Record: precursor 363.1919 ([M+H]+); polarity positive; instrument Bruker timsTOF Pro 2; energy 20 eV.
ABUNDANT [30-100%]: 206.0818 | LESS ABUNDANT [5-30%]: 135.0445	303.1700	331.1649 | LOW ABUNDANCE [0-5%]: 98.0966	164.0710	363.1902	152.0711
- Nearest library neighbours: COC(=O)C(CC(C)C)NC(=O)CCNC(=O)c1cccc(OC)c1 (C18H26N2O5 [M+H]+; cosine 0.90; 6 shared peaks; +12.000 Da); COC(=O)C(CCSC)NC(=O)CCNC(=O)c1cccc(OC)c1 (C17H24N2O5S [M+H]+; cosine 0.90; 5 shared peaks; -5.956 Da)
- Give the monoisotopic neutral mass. 362.1842
- Formulas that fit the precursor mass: C19H26N2O5 (+1.2 ppm), C17H28F2N2O2S (+1.8 ppm), C16H27FN2O6 (-1.9 ppm), C19H29ClF2O2 (+6.1 ppm); 58 CHNOPSFCl formulas within 10 ppm
- Candidate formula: C19H26N2O5
- Which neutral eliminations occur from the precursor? CH4O (methanol) to 331.1649
- Are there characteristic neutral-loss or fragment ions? 135.0445 = methylenedioxybenzyl or methoxybenzoyl
- Total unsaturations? 8
- What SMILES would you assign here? COC(=O)C1(NC(=O)CCNC(=O)c2ccccc2OC)CCCCC1
- Proposed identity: methyl 1-{3-[(2-methoxyphenyl)formamido]propanamido}cyclohexane-1-carboxylate
